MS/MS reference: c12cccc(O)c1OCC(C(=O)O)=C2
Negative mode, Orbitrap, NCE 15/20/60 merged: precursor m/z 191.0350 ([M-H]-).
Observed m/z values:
> 30 % | 147.0446 [C9H7O2-]
5–30 % | 41.0030 [C2HO-]; 91.0553 [C7H7-]; 119.0500 [C8H7O-]
≤ 5 % | 65.0395 [C5H5-]; 68.9979 [C3HO2-]; 103.0549 [C8H7-]; 191.0342 [C10H7O4-]
